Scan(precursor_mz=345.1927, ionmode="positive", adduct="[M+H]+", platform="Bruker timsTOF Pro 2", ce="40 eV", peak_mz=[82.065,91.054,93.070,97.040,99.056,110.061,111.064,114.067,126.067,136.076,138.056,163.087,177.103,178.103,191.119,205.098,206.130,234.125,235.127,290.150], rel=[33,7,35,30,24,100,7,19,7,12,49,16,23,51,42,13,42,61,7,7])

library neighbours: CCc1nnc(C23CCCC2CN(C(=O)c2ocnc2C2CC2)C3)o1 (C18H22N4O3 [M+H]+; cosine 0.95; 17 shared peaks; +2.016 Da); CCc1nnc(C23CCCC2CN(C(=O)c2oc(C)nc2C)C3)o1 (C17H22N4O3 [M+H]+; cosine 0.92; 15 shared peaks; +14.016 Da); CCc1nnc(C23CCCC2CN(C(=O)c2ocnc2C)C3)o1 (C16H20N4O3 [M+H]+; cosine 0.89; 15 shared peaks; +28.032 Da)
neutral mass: 344.1848
formula: C18H24N4O3
precursor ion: C18H25N4O3+
smiles: CCc1nnc(C23CCCC2CN(C(=O)c2oc(CC)nc2C)C3)o1
